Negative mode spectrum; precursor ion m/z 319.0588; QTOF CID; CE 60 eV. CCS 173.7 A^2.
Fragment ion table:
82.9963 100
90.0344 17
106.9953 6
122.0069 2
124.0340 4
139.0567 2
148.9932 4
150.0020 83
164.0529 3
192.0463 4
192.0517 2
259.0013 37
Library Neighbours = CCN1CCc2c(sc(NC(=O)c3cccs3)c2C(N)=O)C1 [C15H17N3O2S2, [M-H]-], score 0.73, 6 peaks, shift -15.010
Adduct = [M-H]-
Formula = C15H16N2O2S2
Precursor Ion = C15H15N2O2S2-
Fragments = 259.0013 C12H7N2OS2-, 150.0020 C7H4NOS-, 148.9932 C7H3NOS-, 82.9963 C4H3S-
Groups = amide, thiophene
Smiles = CC1CCc2c(sc(NC(=O)c3cccs3)c2C(N)=O)C1
